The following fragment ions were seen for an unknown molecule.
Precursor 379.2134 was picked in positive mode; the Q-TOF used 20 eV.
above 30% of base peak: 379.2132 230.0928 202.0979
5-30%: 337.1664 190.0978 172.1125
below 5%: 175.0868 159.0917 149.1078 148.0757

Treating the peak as [M+H]+ leaves a neutral of 379.2134 - 1.0073 = 378.2061 Da.
Searched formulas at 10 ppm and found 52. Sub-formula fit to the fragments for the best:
C13H28FN8O2P +1.2 ppm, 98%
C22H26N4O2 +1.4 ppm, 100%
C19H27FN4O3 -1.6 ppm, 90%
C19H30N4O2S -7.5 ppm, 90%
Fragment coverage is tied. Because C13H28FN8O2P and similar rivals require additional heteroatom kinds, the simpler C22H26N4O2 is chosen (+1.4 ppm; RDBE 12).
Product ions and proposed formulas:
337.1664 C19H21N4O2+, loss of propene (C3H6)
230.0928 C12H12N3O2+, loss of C10H15N
202.0979 C11H12N3O+, loss of C11H15NO
190.0978 C10H12N3O+, loss of C12H15NO
172.1125 C12H14N+, loss of C10H13N3O2
Give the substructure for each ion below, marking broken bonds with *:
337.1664 *c1cccc(C)c1NC(=O)Cn1c(=O)ncn1-c1cc(C)ccc1C
230.0928 *C(=O)Cn1c(=O)ncn1-c1cc(C)ccc1C
202.0979 *Cn1c(=O)ncn1-c1cc(C)ccc1C
190.0978 *n1c(=O)ncn1-c1cc(C)ccc1C
Compound: Cc1ccc(C)c(-n2cnc(=O)n2CC(=O)Nc2c(C)cccc2C(C)C)c1; Formula: C22H26N4O2
